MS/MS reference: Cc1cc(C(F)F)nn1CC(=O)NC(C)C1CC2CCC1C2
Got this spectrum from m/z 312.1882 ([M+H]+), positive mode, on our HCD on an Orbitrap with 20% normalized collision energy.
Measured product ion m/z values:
STRONG at m/z 81.0697 [C6H9+] 123.1166 [C9H15+] 190.0785 [C7H10F2N3O+] 312.1878 [C16H24F2N3O+].
MEDIUM at m/z 67.0540 [C5H7+] 216.1497 [C13H18N3+].
WEAK at m/z 145.0572 [C6H7F2N2+].
